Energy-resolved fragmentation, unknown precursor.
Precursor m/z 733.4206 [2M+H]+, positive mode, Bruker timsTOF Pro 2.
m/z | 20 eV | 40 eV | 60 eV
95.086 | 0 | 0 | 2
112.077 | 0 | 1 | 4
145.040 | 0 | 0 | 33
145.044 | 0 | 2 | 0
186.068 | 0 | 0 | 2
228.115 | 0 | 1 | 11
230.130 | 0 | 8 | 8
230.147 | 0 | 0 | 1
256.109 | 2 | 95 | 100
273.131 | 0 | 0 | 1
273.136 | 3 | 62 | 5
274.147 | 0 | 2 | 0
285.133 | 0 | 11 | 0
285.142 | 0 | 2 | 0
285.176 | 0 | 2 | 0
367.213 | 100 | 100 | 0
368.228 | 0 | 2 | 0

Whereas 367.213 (C21H27N4O2+) is the most intense fragment under gentle conditions, 256.109 (C14H14N3O2+) prevails under harsh ones.
FORMULA	C21H26N4O2
SMILES	O=C(NCCC1=CCCC1)N1CCC(c2nc(-c3ccccc3)no2)CC1
